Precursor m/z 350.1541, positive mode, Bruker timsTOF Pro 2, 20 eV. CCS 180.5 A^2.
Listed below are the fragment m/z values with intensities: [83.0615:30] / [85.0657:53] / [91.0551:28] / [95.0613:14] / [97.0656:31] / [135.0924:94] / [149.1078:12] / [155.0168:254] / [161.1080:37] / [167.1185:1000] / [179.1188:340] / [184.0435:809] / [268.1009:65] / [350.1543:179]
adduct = [M+H]+
formula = C17H23N3O3S
smiles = Cc1ccccc1S(=O)(=O)NCC1CCCOC1c1cnn(C)c1
